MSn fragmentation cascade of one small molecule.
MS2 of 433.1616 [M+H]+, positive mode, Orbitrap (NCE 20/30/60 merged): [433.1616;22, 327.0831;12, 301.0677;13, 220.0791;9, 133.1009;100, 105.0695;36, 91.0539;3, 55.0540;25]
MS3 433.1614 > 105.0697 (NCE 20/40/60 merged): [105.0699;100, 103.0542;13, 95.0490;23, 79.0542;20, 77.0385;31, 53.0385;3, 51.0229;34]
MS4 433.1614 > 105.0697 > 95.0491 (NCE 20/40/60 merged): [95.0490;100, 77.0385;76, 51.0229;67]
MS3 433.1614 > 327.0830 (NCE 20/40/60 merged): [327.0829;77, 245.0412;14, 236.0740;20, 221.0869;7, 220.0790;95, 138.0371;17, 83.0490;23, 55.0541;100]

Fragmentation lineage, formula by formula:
C22H29N2O3S2+ -(C14H20N2O3S2)-> C8H9+
C22H29N2O3S2+ -(C8H10)-> C14H19N2O3S2+
Question: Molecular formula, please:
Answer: C22H28N2O3S2
Question: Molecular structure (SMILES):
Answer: CCc1ccc(C(C)NS(=O)(=O)c2cc3c(s2)CCN(C(=O)C2CCC2)C3)cc1
Question: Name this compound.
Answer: 5-CYCLOBUTANECARBONYL-N-[1-(4-ETHYLPHENYL)ETHYL]-4H,5H,6H,7H-THIENO[3,2-C]PYRIDINE-2-SULFONAMIDE
